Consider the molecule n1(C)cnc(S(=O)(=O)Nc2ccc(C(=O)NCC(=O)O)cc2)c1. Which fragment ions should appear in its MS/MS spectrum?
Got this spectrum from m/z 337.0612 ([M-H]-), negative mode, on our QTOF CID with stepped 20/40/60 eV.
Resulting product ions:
(81.0456,5%), (144.0011,2%), (145.0073,24%), (147.0561,17%), (236.0524,5%), (275.0632,2%), (293.0709,47%), (337.0599,100%)
Ion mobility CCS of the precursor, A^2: 177.8
